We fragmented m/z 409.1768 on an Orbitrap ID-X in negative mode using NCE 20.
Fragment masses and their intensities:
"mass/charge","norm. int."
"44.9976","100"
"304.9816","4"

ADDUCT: [M+HCOO]-
NEUTRAL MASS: 364.1787
FORMULA: C22H24N2O3
SMILES: COc1ccc2oc(-c3ccc(CNC(=O)C4CCCCC4)cc3)nc2c1
